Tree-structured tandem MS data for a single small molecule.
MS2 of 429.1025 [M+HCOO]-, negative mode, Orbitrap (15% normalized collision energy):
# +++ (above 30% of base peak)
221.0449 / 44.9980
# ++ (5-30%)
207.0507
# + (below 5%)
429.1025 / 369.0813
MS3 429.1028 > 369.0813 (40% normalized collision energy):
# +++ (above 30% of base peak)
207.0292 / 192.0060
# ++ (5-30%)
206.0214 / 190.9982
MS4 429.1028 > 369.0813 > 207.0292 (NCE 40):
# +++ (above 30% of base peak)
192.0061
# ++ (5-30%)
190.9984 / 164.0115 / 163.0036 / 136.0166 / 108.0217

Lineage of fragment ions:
C18H21O12- -(C2H4O2)-> C16H17O10- -(C6H10O5)-> C10H7O5-
What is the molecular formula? C17H20O10
State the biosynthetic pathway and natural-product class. Shikimates and Phenylpropanoids; Coumarins; Simple coumarins
What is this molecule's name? 6,7-dimethoxy-8-[(2S,3R,4S,5S,6R)-3,4,5-trihydroxy-6-(hydroxymethyl)oxan-2-yl]oxychromen-2-one
Proposed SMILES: COc1cc2ccc(=O)oc2c(OC2OC(CO)C(O)C(O)C2O)c1OC
